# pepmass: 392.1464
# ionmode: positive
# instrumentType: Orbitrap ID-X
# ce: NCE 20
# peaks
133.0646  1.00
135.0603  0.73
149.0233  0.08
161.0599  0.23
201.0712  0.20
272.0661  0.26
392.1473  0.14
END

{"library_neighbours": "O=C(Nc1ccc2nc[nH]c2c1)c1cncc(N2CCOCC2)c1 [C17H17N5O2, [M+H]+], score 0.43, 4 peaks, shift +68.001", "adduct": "[M+H-H2O]+", "formula": "C24H21F2NO3", "rdbe": "14", "class": "Beta lactams", "name": "Ezetimibe", "smiles": "O=C1C(CCC(O)c2ccc(F)cc2)C(c2ccc(O)cc2)N1c1ccc(F)cc1"}
